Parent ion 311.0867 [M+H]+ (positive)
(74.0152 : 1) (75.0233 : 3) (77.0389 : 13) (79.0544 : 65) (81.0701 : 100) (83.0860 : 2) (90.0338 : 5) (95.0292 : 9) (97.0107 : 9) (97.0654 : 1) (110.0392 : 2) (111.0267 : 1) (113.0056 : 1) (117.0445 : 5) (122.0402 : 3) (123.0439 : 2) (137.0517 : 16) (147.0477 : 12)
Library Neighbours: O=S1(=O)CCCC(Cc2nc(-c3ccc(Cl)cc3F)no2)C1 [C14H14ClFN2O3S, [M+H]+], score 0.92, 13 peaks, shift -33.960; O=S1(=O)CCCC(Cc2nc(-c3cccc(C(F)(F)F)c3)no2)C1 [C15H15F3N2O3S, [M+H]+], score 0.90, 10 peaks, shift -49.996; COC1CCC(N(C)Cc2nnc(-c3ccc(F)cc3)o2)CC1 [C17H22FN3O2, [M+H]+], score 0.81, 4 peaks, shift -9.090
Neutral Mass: 310.0787
Candidate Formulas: C6H17ClF2N6O2S (+1.3 ppm), C11H16F2N2O4S (-1.5 ppm), C14H15FN2O3S (+2.2 ppm); 65 CHNOPSFCl formulas within 10 ppm
Formula: C14H15FN2O3S
Smiles: c1(-c2noc(CC3CCCS(=O)(=O)C3)n2)ccccc1F
Instrument: Bruker timsTOF Pro 2
Collision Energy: 60 eV
Ccs: 163.3
